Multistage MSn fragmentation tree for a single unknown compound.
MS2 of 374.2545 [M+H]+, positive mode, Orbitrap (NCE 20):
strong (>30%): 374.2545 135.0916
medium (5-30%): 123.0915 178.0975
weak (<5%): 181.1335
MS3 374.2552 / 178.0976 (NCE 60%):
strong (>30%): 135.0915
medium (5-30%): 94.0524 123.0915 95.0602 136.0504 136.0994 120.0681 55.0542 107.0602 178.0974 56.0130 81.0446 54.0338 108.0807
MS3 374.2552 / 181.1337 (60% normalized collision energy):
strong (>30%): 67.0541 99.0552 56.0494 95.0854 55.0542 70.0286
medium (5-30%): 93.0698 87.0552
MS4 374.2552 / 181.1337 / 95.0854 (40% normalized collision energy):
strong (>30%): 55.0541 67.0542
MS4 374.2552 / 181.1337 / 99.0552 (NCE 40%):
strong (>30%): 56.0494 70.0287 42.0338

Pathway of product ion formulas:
C20H32N5O2+, minus C11H20N2O gives C9H12N3O+
C20H32N5O2+, minus C10H15N3O gives C10H17N2O+, minus C3H6N2O gives C7H11+
C20H32N5O2+, minus C10H15N3O gives C10H17N2O+, minus C6H10 gives C4H7N2O+
1. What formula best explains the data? C20H31N5O2
2. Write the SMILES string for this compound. CC(=O)N1CCN(C(=O)NCc2cnc3n2CCCC3)CC12CCCCC2
